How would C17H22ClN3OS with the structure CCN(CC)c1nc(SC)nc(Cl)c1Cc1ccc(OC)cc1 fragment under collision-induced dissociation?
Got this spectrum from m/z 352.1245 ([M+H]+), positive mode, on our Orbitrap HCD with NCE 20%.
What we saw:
244.0671:10 (C10H15ClN3S+), 352.1248:100 (C17H23ClN3OS+)
